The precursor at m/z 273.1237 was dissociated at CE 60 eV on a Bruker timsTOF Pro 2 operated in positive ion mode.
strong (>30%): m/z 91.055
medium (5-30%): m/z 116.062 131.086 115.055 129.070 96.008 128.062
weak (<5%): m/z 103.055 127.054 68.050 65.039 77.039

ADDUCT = [M+H]+
FORMULA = C15H16N2O3
GROUPS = carboxylic acid, tertiary amine, benzene ring, pyrrolidine
SMILES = O=C(O)c1coc(CN2CCCC2c2ccccc2)n1
